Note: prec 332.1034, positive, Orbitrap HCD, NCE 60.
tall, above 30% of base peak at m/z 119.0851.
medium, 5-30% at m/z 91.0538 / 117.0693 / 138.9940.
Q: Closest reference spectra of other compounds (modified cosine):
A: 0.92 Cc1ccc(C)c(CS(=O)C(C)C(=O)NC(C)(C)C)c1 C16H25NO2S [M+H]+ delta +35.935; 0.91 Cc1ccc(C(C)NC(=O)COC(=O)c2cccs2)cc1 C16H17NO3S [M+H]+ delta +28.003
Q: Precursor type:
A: [M+H]+
Q: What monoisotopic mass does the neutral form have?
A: 331.0975
Q: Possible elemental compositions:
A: C10H22ClN3O5S (-2.3 ppm), C12H23Cl2NO5 (+2.4 ppm), C9H11F2N9O3 (+2.5 ppm), C18H18ClNO3 (-4.2 ppm); 35 CHNOPSFCl formulas within 5 ppm
Q: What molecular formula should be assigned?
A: C18H18ClNO3
Q: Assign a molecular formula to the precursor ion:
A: C18H19ClNO3+
Q: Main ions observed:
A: 138.9940 C7H4ClO+, 119.0851 C9H11+, 117.0693 C9H9+, 91.0538 C7H7+
Q: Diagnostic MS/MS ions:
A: 91.0538 = benzyl/tropylium
Q: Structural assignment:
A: Cc1ccc(C(C)NC(=O)COC(=O)c2cccc(Cl)c2)cc1
